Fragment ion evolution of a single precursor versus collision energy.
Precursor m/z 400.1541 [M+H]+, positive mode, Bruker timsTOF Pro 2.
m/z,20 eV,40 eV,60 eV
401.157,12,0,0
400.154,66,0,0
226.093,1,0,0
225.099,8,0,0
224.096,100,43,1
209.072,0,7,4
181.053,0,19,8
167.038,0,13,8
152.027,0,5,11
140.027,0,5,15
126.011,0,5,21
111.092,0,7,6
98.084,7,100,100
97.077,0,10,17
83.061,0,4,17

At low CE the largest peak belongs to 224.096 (C11H15ClN3+); by high CE, 98.084 (C5H10N2+) is largest.
Based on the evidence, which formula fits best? C20H22ClN5O2
Please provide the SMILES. c1cc(-c2noc(CN3CCN(Cc4ncccc4Cl)CC3)n2)ccc1OC
Give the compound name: 1-[(3-chloropyridin-2-yl)methyl]-4-{[3-(4-methoxyphenyl)-1,2,4-oxadiazol-5-yl]methyl}piperazine
